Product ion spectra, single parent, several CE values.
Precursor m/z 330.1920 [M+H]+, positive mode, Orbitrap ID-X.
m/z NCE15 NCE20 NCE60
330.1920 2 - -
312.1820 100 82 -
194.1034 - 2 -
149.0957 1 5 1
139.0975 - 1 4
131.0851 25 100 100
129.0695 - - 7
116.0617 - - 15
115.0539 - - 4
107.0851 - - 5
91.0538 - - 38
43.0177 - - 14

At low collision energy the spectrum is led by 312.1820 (C17H22N5O+); at high energy, 131.0851 (C10H11+) takes over.
Fragments	312.1820 C17H22N5O+; 131.0851 C10H11+; 116.0617 C9H8+; 91.0538 C7H7+; 43.0177 C2H3O+
Formula	C17H23N5O2
Smiles	Cc1nc2n(n1)CCN(C(=O)NCc1ccc(C(C)(C)O)cc1)C2
